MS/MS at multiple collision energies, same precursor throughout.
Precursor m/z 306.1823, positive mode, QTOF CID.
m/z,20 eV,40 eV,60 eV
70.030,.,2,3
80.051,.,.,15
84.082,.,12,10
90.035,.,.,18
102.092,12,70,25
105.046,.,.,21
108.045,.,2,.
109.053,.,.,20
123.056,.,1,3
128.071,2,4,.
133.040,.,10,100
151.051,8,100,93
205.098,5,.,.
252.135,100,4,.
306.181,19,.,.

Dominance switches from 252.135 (C12H18N3O3+) to 133.040 (C7H5N2O+) across the collision energy range.
1. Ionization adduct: [M+H]+
2. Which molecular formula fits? C16H23N3O3
3. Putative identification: N-{[2-(cyclopropylmethoxy)pyridin-4-yl]methyl}-2-methylmorpholine-4-carboxamide
4. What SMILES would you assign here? CC1CN(C(=O)NCc2ccnc(OCC3CC3)c2)CCO1
